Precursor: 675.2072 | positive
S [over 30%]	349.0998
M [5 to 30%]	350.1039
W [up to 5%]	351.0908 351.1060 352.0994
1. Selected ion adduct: [2M+Na]+
2. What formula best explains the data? C15H19FN2O3S
3. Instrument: Bruker timsTOF Pro 2
4. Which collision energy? 40 eV
5. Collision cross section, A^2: 252.2
